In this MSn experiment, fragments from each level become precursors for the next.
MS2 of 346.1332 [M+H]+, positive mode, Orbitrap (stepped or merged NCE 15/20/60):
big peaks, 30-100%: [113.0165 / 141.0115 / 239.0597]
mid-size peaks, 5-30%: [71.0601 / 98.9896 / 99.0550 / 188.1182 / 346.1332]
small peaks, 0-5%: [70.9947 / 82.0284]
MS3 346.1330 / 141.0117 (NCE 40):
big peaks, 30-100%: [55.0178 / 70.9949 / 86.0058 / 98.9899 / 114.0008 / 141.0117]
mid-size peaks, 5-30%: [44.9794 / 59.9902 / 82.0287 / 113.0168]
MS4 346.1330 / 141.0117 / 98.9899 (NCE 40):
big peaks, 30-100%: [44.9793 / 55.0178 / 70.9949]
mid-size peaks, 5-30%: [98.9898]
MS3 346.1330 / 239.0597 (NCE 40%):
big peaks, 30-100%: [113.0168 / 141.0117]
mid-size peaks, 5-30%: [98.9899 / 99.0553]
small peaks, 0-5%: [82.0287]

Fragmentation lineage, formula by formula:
C16H20N5O2S+, minus C11H15N3O gives C5H5N2OS+, minus CH2N2 gives C4H3OS+
C16H20N5O2S+, minus C7H9N gives C9H11N4O2S+
{"formula": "C16H19N5O2S", "smiles": "CC(CC(=O)Nc1ccccc1C)=NNC(=O)Cc1csc(N)n1"}
